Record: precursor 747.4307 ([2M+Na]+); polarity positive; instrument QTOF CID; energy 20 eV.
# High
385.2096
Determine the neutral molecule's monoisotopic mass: 362.2206
What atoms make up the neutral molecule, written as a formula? C20H30N2O4
Fragment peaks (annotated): 385.2096 C20H30N2NaO4+
